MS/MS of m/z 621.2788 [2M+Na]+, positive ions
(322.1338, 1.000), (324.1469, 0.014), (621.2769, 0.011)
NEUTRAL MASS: 299.1445
FORMULA: C14H19F2N3O2
INSTRUMENT: Bruker timsTOF Pro 2
COLLISION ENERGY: 20 eV
CCS: 267.4
